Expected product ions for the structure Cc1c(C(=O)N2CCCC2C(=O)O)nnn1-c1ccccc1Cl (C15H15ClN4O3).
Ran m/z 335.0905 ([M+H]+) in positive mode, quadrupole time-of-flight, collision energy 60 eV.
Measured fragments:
mz,intensity,formula
152.027,100,
111.000,63,C6H4Cl+
164.027,51,
128.050,43,
130.066,30,
101.039,25,
192.022,20,
146.061,20,
Ion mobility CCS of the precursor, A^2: 173.4
